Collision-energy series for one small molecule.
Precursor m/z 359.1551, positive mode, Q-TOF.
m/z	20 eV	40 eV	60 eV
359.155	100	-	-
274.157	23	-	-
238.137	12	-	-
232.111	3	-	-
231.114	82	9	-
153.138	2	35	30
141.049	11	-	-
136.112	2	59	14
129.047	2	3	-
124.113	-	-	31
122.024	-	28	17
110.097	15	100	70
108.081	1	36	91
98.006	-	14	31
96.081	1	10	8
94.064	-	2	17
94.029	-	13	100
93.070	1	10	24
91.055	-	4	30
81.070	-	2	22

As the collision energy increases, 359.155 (C18H23N4O2S+) gives way to 94.029 (C5H4NO+) as the dominant ion.
Adduct	[M+H]+
Fragments	274.157 C15H20N3O2+; 238.137 C12H20N3S+; 231.114 C13H15N2O2+; 153.138 C9H17N2+; 141.049 C6H9N2S+; 136.112 C9H14N+; 124.113 C8H14N+; 122.024 C6H4NO2+
Formula	C18H22N4O2S
Smiles	CN(Cc1nccs1)C1CC12CCN(C(=O)c1ncccc1O)CC2
